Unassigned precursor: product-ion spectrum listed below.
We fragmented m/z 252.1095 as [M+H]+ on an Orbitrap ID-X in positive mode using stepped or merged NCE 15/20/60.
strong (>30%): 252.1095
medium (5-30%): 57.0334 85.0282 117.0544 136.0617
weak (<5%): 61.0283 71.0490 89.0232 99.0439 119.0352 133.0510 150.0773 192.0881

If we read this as [M+H]+, the neutral should be 252.1095 - 1.0073 = 251.1022 Da.
Mass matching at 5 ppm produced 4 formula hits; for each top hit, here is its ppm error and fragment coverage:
C10H13N5O3 +1.5 ppm, 100%
C8H15F2N5S +2.4 ppm, 0%
C7H14FN5O4 -3.0 ppm, 67%
C10H21NO2S2 +3.4 ppm, 40%
C10H13N5O3 accounts for the largest share of fragment intensity and is selected (+1.5 ppm, RDBE 7).
Peak-by-peak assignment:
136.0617 C5H6N5+, loss of C5H8O3; protonated adenine
117.0544 C5H9O3+, loss of C5H5N5
85.0282 C4H5O2+, loss of C6H9N5O
57.0334 C3H5O+, loss of C7H9N5O2
Any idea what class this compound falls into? Purines and purine derivatives
This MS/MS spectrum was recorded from COC(=O)C(O)CCn1cnc2c(N)ncnc21, which has the formula C10H13N5O3.
Stereochemistry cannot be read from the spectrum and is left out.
